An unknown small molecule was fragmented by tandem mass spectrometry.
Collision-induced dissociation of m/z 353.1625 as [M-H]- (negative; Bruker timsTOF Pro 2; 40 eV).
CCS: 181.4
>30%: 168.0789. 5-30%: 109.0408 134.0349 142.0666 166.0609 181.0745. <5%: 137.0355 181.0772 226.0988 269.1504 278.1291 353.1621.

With [M-H]- as the ion type, we get M = 353.1625 + 1.0073 = 354.1698.
Considering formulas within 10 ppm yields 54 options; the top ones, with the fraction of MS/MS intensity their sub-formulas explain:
C10H24FN8O3P +1.3 ppm, 100%
C19H22N4O3 +1.7 ppm, 98%
C13H23N8O2P +4.6 ppm, 100%
C12H19FN10O2 +6.0 ppm, 100%
Fragment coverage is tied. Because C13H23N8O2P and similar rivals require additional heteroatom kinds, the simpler C19H22N4O3 is chosen (+1.7 ppm; RDBE 11).
Interpreting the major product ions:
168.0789 C7H10N3O2-, loss of C12H11NO
166.0609 C7H8N3O2-, loss of C12H13NO
142.0666 C10H8N-, loss of C9H13N3O3
134.0349 C6H4N3O-, loss of C13H17NO2
109.0408 C5H5N2O-, loss of C14H16N2O2
Cleaved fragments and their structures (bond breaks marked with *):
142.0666 *CCc1ccc2[nH]ccc2c1
109.0408 *CC(*)c1nc(C)no1
What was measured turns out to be COC1CC(c2nc(C)no2)N(C(=O)CCc2ccc3[nH]ccc3c2)C1, i.e. C19H22N4O3.
